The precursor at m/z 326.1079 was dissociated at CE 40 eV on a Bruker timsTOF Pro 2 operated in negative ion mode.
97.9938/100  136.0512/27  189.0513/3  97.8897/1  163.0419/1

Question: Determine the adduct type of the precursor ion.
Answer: [M-H]-
Question: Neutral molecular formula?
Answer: C16H17N5OS
Question: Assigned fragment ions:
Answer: 136.0512 C6H6N3O-, 97.9938 C3H2N2S-
Question: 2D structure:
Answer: Cc1n[nH]c(C)c1NC(=O)Nc1ncc(Cc2ccccc2)s1
